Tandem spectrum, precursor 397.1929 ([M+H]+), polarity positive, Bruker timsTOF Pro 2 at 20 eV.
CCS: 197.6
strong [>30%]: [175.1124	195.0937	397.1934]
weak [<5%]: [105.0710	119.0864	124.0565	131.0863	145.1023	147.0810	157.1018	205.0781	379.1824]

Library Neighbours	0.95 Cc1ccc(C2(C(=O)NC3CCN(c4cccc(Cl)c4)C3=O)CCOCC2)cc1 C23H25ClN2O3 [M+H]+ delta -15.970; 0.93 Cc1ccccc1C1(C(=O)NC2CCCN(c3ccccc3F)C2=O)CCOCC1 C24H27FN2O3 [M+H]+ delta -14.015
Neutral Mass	396.1849
Candidate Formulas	C23H25FN2O3 (+1.8 ppm), C18H26ClFN6O (+3.9 ppm), C19H21FN8O (+8.6 ppm); 90 CHNOPSFCl formulas within 10 ppm
Formula	C23H25FN2O3
Fragments	379.1824 C23H24FN2O2+, 195.0937 C10H12FN2O+
Smiles	N(C(=O)C1(c2ccc(C)cc2)CCOCC1)C1CCN(c2ccccc2F)C1=O
